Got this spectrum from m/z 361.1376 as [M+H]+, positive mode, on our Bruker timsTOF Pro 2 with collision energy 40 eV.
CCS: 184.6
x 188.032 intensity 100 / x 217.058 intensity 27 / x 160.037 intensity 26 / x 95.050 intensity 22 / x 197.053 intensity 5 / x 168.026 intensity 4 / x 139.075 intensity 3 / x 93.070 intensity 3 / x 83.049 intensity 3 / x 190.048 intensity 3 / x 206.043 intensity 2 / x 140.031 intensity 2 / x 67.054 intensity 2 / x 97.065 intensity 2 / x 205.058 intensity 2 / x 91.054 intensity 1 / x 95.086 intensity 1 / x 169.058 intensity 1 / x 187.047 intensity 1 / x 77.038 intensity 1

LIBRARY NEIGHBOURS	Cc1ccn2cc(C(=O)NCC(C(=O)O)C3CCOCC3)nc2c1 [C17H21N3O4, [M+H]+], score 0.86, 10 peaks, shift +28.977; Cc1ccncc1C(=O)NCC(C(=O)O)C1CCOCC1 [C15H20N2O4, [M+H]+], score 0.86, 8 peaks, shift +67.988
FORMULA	C16H19F3N2O4
GROUPS	carboxylic acid; amide; pyridine; trifluoromethyl
SMILES	Cc1nc(C(F)(F)F)ccc1C(=O)NCC(C(=O)O)C1CCOCC1
